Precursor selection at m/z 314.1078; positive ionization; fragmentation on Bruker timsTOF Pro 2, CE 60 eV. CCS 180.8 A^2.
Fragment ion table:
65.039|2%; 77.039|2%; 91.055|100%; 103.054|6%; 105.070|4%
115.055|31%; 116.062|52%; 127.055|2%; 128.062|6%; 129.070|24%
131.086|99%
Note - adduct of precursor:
[M+H]+
Provide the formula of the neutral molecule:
C15H15N5OS
SMILES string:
c1ncn(Cc2nnc(SCc3ccc4c(c3)CCC4)o2)n1
